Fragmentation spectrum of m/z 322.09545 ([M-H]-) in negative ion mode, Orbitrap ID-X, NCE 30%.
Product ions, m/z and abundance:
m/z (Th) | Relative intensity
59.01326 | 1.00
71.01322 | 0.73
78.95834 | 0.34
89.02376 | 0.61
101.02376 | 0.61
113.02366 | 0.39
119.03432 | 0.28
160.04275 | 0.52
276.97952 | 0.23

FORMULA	C12H21NO7S
NAME	Entadamide-a-beta-d-glucopyranoside
SMILES	C1(OCCNC(=O)C=CSC)OC(CO)C(O)C(O)C1O
MAIN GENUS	Entada
